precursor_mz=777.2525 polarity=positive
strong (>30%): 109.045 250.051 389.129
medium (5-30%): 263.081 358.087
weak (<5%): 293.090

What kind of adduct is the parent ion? [2M+H]+
What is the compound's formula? C23H17FN2O3
Assign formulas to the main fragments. 389.129 C23H18FN2O3+; 358.087 C22H13FNO3+; 263.081 C16H11N2O2+; 109.045 C7H6F+
Hallmark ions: 109.045 = fluorobenzyl
Substructures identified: amide, imide, benzene ring, aryl fluoride
Connectivity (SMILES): CN(Cc1cccc(F)c1)C(=O)c1cccc(N2C(=O)c3ccccc3C2=O)c1
Instrument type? Bruker timsTOF Pro 2
Energy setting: 60 eV
Collision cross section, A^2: 265.2
